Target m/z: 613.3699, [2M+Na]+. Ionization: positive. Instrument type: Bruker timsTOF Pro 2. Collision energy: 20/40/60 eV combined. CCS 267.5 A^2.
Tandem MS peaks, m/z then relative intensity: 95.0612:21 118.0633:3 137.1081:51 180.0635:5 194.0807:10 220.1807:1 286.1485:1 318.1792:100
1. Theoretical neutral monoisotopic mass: 295.1896
2. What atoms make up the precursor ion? C30H50N6NaO6+
3. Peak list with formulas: 318.1792 C15H25N3NaO3+; 180.0635 C7H11NNaO3+; 137.1081 C8H13N2+; 95.0612 C5H7N2+
4. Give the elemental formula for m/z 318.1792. C15H25N3NaO3+
5. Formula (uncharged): C15H25N3O3
6. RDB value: 5
7. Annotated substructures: carboxylic acid, methoxy, tertiary amine, pyrrolidine, pyrazole
8. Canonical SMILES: COCC1(C(=O)O)CCCN1Cc1cn(C(C)C)nc1C
